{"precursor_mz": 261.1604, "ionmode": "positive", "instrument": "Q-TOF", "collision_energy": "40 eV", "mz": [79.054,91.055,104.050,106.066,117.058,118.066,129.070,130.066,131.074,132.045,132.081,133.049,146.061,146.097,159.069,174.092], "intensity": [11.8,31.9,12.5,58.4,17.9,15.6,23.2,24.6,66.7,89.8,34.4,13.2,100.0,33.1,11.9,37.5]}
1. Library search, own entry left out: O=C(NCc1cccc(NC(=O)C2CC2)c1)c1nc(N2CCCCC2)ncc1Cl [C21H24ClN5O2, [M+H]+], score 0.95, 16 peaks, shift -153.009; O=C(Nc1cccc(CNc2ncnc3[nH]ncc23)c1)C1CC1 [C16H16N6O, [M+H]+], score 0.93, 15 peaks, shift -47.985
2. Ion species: [M+H]+
3. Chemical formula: C15H20N2O2
4. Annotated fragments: 174.092 C11H12NO+; 146.061 C9H8NO+; 132.045 C8H6NO+; 131.074 C9H9N+; 106.066 C7H8N+
5. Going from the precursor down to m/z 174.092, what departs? C4H9NO
6. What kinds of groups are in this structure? amide; benzene ring
7. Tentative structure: CC(C)C(=O)NCc1cccc(NC(=O)C2CC2)c1
